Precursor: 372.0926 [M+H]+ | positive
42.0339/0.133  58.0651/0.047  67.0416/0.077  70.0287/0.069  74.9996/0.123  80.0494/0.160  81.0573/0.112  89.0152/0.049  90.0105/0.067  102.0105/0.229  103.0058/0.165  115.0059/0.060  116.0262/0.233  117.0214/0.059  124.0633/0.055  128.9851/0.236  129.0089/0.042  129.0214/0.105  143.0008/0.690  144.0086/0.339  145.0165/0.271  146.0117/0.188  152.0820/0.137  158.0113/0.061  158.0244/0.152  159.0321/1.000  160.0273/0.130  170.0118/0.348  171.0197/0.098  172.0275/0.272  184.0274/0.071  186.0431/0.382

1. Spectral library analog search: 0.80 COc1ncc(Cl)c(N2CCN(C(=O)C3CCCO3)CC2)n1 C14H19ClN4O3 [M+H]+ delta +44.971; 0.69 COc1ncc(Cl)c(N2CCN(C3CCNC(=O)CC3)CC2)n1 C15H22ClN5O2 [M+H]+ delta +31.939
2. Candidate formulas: C17H11F6N3 (-1.1 ppm), C16H16ClF2N3O3 (+1.3 ppm), C14H21ClF2NO4P (-3.1 ppm), C19H15ClFN3O2 (+4.4 ppm), C10H18ClF4N3O5 (-4.8 ppm); 63 CHNOPSFCl formulas within 5 ppm
3. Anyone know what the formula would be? C16H16ClF2N3O3
4. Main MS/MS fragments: 186.0431 C7H9ClN3O+; 172.0275 C6H7ClN3O+; 170.0118 C6H5ClN3O+; 145.0165 C5H6ClN2O+; 143.0008 C5H4ClN2O+
5. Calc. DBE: 9
6. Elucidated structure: COc1ncc(Cl)c(N2CCOC(c3ccc(OC(F)F)cc3)C2)n1
7. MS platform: Orbitrap ID-X
8. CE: NCE 60%
